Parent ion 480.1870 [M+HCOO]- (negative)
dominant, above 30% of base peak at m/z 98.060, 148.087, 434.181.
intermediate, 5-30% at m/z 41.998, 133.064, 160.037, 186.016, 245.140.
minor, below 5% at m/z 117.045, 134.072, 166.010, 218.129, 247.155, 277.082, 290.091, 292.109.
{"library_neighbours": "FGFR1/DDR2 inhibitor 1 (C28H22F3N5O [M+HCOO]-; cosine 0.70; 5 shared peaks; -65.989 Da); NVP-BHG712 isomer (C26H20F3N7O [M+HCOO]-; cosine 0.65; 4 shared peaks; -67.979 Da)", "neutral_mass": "435.1882", "formula": "C21H24F3N5O2", "precursor_ion": "C22H25F3N5O4-", "neutral_losses": "CH2O2 (formic acid from the adduct) to 434.181", "smiles": "Cn1c(CNC(=O)C2CCC2)nc2c1CN(C(=O)Nc1ccc(C(F)(F)F)cc1)CC2", "instrument": "Orbitrap ID-X", "collision_energy": "merged NCE 15/20/60"}
